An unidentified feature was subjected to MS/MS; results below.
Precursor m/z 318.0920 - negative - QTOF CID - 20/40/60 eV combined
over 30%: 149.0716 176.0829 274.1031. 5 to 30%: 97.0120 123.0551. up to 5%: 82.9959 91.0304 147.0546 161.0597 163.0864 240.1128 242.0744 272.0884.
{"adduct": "[M-H]-", "neutral_losses": "CO2 (carbon dioxide) to 274.1031", "formula": "C15H17N3O3S", "smiles": "COCc1ncc2c(n1)CCN(Cc1ccsc1C(=O)O)C2", "name": "3-{[2-(methoxymethyl)-5H,6H,7H,8H-pyrido[4,3-d]pyrimidin-6-yl]methyl}thiophene-2-carboxylic acid"}
